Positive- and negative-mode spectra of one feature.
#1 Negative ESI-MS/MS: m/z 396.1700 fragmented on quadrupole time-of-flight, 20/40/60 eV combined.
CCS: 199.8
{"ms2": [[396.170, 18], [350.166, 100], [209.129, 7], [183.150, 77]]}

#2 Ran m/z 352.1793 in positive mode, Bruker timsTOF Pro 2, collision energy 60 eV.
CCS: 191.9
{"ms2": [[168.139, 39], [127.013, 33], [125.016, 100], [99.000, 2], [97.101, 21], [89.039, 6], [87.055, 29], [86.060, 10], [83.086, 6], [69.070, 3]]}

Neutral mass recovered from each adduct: 351.1718 from 396.1700 as [M+HCOO]-, 351.1720 from 352.1793 as [M+H]+.
formula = C18H26ClN3O2
fragments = from the [M+H]+ precursor, 168.139 C10H18NO+; 125.016 C7H6Cl+; 97.101 C7H13+; 87.055 C3H7N2O+; 86.060 C4H8NO+
smiles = O=C(CC1CCCCC1)NCCNC(=O)NCc1ccccc1Cl
name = N-[2-({[(2-chlorophenyl)methyl]carbamoyl}amino)ethyl]-2-cyclohexylacetamide
